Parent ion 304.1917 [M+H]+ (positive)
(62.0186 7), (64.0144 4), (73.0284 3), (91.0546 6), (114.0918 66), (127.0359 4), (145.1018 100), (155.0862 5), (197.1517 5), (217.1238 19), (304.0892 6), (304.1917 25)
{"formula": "C18H25NO3", "name": "ethyl 4-[(3-cyclohexylpropanoyl)amino]benzoate", "smiles": "CCOC(=O)c1ccc(NC(=O)CCC2CCCCC2)cc1", "instrument": "Orbitrap ID-X", "collision_energy": "NCE 30"}
